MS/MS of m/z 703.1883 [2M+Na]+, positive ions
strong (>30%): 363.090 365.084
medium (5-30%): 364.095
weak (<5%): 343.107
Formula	C16H18ClFN2O3
Precursor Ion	C32H36Cl2F2N4NaO6+
Instrument	Bruker timsTOF Pro 2
Collision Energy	stepped 20/40/60 eV
Ccs	242.1
